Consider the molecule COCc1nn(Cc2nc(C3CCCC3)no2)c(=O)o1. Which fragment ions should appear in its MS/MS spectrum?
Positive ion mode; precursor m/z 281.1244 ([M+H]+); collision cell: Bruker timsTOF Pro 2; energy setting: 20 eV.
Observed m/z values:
94.065, 12
99.056, 100
109.040, 14
111.093, 19
113.035, 16
121.077, 40
123.092, 33
137.072, 68
138.103, 16
143.046, 96
177.114, 14
281.125, 31
